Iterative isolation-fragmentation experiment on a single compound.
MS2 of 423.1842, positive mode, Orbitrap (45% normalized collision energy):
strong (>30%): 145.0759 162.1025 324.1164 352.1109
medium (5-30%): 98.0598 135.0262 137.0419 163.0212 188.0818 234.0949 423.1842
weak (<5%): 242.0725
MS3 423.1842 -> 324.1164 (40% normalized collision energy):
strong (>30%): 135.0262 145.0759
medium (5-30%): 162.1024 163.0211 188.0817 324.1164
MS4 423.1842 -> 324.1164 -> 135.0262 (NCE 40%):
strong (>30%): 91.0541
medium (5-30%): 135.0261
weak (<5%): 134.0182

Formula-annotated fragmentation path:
C23H27N4O2S+ -(C5H9NO)-> C18H18N3OS+ -(C10H11N3O)-> C8H7S+
Question: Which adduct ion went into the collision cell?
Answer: [M+H]+
Question: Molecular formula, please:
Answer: C23H26N4O2S
Question: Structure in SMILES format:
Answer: Cn1c(CNC(=O)C2CCc3sc(C(=O)N4CCCC4)cc3C2)nc2ccccc21
